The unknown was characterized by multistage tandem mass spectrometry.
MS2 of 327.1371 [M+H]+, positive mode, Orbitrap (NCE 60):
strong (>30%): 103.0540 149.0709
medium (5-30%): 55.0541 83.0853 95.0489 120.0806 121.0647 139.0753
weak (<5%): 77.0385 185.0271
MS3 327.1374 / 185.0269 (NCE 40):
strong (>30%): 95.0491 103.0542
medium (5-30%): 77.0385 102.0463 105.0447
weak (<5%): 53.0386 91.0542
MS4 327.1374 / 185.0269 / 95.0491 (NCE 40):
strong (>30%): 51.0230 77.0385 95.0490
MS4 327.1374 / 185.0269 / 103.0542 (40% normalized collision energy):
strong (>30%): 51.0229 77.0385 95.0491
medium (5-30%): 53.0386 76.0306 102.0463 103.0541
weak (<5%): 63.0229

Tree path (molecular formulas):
C15H23N2O4S+, minus C7H14N2O gives C8H9O3S+, minus C2H2O2S gives C6H7O+
C15H23N2O4S+, minus C7H14N2O gives C8H9O3S+, minus H2O3S gives C8H7+
- Predicted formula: C15H22N2O4S
- Chemical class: Benzene and substituted derivatives / Benzenesulfonamides
- Name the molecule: Hydroxyhexamide
- Compound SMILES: C1CCCC(NC(=O)NS(=O)(=O)c2ccc(C(C)O)cc2)C1
